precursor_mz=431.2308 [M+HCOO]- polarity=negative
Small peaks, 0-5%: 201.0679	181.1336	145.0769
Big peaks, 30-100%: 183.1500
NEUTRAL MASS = 386.2318
CANDIDATE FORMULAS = C21H30N4O3 (+2.1 ppm), C18H36F2O4S (+6.1 ppm), C19H29F3N4O (+8.4 ppm), C19H37F3S2 (+9.6 ppm); 51 CHNOPSFCl formulas within 10 ppm
FORMULA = C21H30N4O3
PRECURSOR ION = C22H31N4O5-
FRAGMENTS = 201.0679 C11H9N2O2-; 183.1500 C10H19N2O-
SMILES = CC(C)C(=O)NCC1CCCN(C(=O)NC2CCN(c3ccccc3)C2=O)C1
INSTRUMENT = Bruker timsTOF Pro 2
COLLISION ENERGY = 40 eV
CCS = 208.2
